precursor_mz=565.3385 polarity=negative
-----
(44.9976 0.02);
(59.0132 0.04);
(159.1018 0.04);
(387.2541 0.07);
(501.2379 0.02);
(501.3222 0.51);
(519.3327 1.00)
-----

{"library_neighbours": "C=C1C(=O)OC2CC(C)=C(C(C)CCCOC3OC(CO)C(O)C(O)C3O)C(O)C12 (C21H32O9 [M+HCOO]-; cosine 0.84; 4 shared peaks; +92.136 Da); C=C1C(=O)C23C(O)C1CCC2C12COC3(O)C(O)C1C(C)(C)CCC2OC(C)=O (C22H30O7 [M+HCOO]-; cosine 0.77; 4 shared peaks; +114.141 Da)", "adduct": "[M+HCOO]-", "candidate_formulas": "C30H48O7 (+0.6 ppm), C20H46F2N6O7 (+1.3 ppm), C25H50Cl2N6O (-3.9 ppm); 49 CHNOPSFCl formulas within 5 ppm", "formula": "C30H48O7", "np_class": "Terpenoids / Triterpenoids", "smiles": "C(C)(O)(C(=O)CCC(C)(C)O)C1C(O)CC2(C)C3CC=C4C(CC(O)C(O)C4(C)C)C3(C)C(=O)CC12C", "name": "Cucurbitacin IIb", "instrument": "Orbitrap ID-X", "collision_energy": "NCE 20%"}
